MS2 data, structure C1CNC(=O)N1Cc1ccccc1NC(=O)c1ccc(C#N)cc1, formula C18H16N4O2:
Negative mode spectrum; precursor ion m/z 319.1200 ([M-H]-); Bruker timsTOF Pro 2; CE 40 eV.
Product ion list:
{"peaks": [[102.035, 100, "C7H4N-"], [248.083, 19, "C15H10N3O-"], [276.114, 18, "C17H14N3O-"], [246.068, 6, "C15H8N3O-"], [145.039, 5, "C8H5N2O-"], [107.016, 5], [230.070, 5, "C15H8N3-"], [117.044, 4, "C7H5N2-"], [274.099, 3, "C17H12N3O-"], [258.101, 3, "C17H12N3-"], [221.074, 3, "C14H9N2O-"], [159.056, 3, "C9H7N2O-"]]}
